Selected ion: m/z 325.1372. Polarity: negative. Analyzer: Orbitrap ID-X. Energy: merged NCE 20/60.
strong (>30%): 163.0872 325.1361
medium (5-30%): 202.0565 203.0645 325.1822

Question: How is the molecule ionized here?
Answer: [M-H]-
Question: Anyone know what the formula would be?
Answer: C19H22N2OS
Question: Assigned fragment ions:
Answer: 203.0645 C11H11N2S-, 202.0565 C11H10N2S-
Question: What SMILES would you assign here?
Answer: CCc1ccc(-c2csc(NC(=O)C3CC4CCC3C4)n2)cc1
